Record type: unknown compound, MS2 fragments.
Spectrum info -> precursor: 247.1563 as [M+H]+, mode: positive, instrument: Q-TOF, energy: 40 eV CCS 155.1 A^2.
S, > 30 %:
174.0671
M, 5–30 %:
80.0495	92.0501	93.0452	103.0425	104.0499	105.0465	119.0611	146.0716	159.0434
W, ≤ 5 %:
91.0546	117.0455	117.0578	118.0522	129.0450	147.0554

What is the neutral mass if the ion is [M+H]+? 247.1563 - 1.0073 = 246.1490 Da.
Considering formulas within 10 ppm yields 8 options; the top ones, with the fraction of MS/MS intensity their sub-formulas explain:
C10H19FN4O2 -0.7 ppm, 12%
C13H18N4O +3.9 ppm, 96%
C8H18F4N4 +9.2 ppm, 50%
Of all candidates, C13H18N4O explains the product ions best (+3.9 ppm, RDBE 7).
Main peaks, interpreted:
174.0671 C9H8N3O+, loss of C4H11N
159.0434 C8H5N3O+, loss of C5H14N
146.0716 C8H8N3+, loss of C5H11NO
117.0455 C7H5N2+, loss of C6H14N2O
93.0452 C5H5N2+, loss of C8H14N2O
80.0495 C5H6N+, loss of C8H13N3O
Fragment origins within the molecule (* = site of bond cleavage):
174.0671 *C(=O)c1cnn(C)c1-n1cccc1
159.0434 *C(=O)c1cnn(*)c1-n1cccc1
146.0716 *c1cnn(C)c1-n1cccc1
Verdict: CCC(C)NC(=O)c1cnn(C)c1-n1cccc1 (formula C13H18N4O).
